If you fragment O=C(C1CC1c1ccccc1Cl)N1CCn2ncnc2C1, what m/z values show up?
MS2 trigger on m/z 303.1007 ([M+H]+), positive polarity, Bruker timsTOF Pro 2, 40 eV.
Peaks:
# abundant
144.0573
# less abundant
115.0545, 116.0619, 125.0158, 125.0826, 143.0491, 151.0314, 161.0153, 179.0262
# low abundance
96.0560, 109.0530, 110.0351, 123.0668, 163.0978, 234.0686, 303.1017
CCS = 169.1
